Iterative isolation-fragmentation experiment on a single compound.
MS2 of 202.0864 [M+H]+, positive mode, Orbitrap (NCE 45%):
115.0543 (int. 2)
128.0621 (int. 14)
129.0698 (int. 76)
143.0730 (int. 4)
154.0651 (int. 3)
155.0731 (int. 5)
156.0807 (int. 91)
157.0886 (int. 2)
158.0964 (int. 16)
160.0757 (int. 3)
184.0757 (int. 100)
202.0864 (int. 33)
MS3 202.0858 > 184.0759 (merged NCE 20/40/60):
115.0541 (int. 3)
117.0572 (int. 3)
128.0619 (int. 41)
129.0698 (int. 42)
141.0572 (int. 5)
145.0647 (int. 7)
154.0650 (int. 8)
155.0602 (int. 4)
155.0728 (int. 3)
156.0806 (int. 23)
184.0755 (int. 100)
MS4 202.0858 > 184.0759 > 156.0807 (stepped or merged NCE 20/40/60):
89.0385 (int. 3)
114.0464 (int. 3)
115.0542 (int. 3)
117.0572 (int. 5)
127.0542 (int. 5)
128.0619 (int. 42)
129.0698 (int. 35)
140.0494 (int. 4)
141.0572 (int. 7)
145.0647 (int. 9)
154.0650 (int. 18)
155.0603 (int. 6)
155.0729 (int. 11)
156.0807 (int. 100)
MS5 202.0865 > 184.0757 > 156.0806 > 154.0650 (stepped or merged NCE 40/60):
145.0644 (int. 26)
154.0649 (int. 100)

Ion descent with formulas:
C12H12NO2+ -(H2O)-> C12H10NO+ -(CO)-> C11H10N+ -(H2)-> C11H8N+
FORMULA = C12H11NO2
SMILES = Cc1nc2ccccc2c(C)c1C(=O)O
